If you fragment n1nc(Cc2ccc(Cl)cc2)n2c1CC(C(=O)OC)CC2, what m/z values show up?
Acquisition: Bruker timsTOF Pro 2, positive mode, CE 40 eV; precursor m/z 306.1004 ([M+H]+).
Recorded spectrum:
mass = 306.101, ab = 94; mass = 274.076, ab = 5
mass = 246.080, ab = 100; mass = 244.064, ab = 6
mass = 206.049, ab = 4; mass = 194.093, ab = 4
mass = 134.072, ab = 86; mass = 125.016, ab = 23
CCS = 169.5
